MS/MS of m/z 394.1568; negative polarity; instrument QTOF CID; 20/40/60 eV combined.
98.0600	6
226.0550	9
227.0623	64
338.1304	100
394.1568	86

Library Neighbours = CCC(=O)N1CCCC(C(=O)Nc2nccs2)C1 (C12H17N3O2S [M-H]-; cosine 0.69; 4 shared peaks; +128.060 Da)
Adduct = [M-H]-
Formula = C22H22FN3O3
Precursor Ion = C22H21FN3O3-
Rdbe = 13
Smiles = CCC(=O)N1CCCC(C(=O)Nc2ccc3nc(-c4ccc(F)cc4)oc3c2)C1
